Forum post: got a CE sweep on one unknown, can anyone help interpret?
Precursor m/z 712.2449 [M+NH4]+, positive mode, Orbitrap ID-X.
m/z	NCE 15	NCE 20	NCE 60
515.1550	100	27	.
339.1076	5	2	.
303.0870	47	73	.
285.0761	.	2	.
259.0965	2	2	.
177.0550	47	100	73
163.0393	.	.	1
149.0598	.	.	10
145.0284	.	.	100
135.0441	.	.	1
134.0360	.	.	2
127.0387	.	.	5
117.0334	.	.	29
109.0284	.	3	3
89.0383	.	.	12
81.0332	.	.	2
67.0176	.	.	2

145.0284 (C9H5O2+) becomes the base peak at high energy, while 515.1550 (C26H27O11+) holds that role at low energy.
Q: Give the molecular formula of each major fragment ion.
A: 515.1550 C26H27O11+; 303.0870 C16H15O6+; 177.0550 C10H9O3+; 149.0598 C9H9O2+; 145.0284 C9H5O2+; 117.0334 C8H5O+; 89.0383 C7H5+
Q: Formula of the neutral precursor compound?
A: C32H38O17
Q: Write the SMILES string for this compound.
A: COc1cc(C=CC(=O)OCC2OC(CO)(OC3OC(CO)C(O)C(O)C3O)C(OC(=O)C=Cc3ccc(O)c(OC)c3)C2O)ccc1O
Q: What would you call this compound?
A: helonioside A
